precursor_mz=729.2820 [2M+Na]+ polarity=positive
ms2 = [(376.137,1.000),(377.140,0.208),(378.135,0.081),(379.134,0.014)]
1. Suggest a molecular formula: C18H24FNO3S
2. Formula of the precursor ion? C36H48F2N2NaO6S2+
3. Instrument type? Bruker timsTOF Pro 2
4. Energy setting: 20 eV
5. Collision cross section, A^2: 259.5
